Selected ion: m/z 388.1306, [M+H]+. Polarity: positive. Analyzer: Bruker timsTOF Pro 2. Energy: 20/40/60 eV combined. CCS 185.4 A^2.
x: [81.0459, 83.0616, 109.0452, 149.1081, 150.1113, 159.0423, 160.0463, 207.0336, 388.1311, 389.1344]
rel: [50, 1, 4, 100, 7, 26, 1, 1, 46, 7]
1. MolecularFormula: C17H20F3N3O2S
2. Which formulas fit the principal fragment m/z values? 159.0423 C8H6F3+, 109.0452 C7H6F+
3. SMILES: O=S(=O)(Cc1cccc(C(F)(F)F)c1)NCc1ccn(C2CCCC2)n1
